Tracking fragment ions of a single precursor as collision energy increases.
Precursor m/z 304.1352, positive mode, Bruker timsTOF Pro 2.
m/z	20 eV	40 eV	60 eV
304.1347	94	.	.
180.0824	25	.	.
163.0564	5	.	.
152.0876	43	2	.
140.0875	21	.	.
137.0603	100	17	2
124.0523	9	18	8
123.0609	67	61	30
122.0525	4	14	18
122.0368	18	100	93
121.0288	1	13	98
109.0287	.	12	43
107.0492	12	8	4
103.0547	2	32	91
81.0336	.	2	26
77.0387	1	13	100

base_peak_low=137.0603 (C8H9O2+); base_peak_high=77.0387 (C6H5+)
1. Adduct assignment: [M+H]+
2. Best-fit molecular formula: C17H18FNO3
3. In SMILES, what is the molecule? N(CCc1ccc(F)cc1)C(=O)COc1ccccc1OC
